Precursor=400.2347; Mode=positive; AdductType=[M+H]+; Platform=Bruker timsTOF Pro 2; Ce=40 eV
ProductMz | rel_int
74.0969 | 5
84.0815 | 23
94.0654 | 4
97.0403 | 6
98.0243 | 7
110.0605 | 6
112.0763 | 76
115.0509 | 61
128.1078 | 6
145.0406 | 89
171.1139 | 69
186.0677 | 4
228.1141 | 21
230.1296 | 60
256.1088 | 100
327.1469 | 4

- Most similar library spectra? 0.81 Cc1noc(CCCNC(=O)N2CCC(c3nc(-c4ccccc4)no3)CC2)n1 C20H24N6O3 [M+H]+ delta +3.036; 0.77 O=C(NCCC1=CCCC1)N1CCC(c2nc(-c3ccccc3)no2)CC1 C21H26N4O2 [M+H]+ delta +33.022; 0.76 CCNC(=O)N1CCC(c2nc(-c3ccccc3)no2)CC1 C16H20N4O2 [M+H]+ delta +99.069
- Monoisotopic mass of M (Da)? 399.2270
- Which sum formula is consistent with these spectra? C21H29N5O3
- Give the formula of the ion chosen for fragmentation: C21H30N5O3+
- Major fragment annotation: 256.1088 C14H14N3O2+, 171.1139 C8H15N2O2+, 145.0406 C8H5N2O+, 115.0509 C4H7N2O2+, 112.0763 C6H10NO+
- Deduced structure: CCC(C)NC(=O)CCNC(=O)N1CCC(c2nc(-c3ccccc3)no2)CC1
